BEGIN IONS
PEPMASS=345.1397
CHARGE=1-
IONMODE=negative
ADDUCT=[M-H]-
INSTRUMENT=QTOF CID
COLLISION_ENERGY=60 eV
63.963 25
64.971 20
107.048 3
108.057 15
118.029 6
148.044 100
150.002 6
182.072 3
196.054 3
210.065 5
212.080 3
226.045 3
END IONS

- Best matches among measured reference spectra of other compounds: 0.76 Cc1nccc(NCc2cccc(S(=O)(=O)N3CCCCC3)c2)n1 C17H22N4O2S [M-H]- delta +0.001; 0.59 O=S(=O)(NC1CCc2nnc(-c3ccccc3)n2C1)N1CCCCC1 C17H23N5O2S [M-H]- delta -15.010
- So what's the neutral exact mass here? 346.1463
- Which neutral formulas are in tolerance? C17H22N4O2S (+1.8 ppm), C15H27N2O3PS (-3.0 ppm), C14H26N4O2S2 (-7.9 ppm); 69 CHNOPSFCl formulas within 10 ppm
- Identify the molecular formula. C17H22N4O2S
- Which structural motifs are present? sulfonamide; benzene ring; piperidine
- What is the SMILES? Cc1cncc(NCc2cccc(S(=O)(=O)N3CCCCC3)c2)n1
